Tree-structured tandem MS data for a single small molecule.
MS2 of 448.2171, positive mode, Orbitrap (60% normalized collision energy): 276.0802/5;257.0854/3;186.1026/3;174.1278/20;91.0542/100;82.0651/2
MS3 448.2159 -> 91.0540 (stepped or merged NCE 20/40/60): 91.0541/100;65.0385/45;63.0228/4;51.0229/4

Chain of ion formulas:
C25H30N5OS+ -(C18H23N5OS)-> C7H7+
1. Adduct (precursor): [M+H]+
2. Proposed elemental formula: C25H29N5OS
3. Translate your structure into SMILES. O=C(NC1CCN(Cc2ccccc2)CC1)c1csc(-c2ccc(N3CCCC3)nc2)n1
4. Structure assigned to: N-(1-BENZYLPIPERIDIN-4-YL)-2-[6-(PYRROLIDIN-1-YL)PYRIDIN-3-YL]-1,3-THIAZOLE-4-CARBOXAMIDE
